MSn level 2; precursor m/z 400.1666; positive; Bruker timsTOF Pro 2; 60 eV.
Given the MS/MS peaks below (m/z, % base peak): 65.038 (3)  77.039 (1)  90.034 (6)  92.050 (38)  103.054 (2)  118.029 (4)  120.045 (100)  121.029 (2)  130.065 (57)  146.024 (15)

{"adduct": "[M+H]+", "neutral_mass": "399.1583", "precursor_ion": "C24H22N3O3+", "fragments": "146.024 C8H4NO2+; 130.065 C9H8N+; 120.045 C7H6NO+; 92.050 C6H6N+; 90.034 C6H4N+", "diagnostic_ions": "130.065 = indolylmethyl (quinolinium)", "formula": "C24H21N3O3", "rdbe": "16", "groups": "amide; methoxy; benzene ring; indole", "smiles": "COc1ccccc1NC(=O)c1ccc(NC(=O)Cc2c[nH]c3ccccc23)cc1"}
